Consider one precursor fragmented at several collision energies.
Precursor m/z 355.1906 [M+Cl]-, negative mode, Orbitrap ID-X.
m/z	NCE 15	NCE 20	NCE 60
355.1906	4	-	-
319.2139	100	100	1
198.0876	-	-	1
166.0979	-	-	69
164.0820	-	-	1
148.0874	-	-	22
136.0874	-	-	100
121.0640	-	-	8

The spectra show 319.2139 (C17H27N4O2-) as the strongest signal at low energy, with 136.0874 (C7H10N3-) taking its place at high energy.
Question: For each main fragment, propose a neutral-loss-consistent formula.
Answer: 319.2139 C17H27N4O2-; 166.0979 C8H12N3O-; 148.0874 C8H10N3-; 136.0874 C7H10N3-
Question: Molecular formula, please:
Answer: C17H28N4O2
Question: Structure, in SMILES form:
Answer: C(CCC1CCCC1)NC(=O)Cc1nc(C2CCOCC2)n[nH]1
